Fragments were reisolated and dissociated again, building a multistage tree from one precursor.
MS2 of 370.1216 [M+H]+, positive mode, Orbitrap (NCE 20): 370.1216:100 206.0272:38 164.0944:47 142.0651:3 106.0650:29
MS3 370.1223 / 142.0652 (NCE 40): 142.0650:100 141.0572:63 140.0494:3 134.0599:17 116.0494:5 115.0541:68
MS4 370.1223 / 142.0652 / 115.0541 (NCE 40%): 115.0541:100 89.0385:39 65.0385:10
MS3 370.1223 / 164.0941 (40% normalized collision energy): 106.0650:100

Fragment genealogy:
C19H20N3O3S+, minus C9H12N2O3S gives C10H8N+, minus CHN gives C9H7+
C19H20N3O3S+, minus C10H8NO2S gives C9H12N2O+
- MolecularFormula: C19H19N3O3S
- Putative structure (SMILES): CNC(=O)Cc1ccc(NS(=O)(=O)c2c(C)ccc3cccnc23)cc1
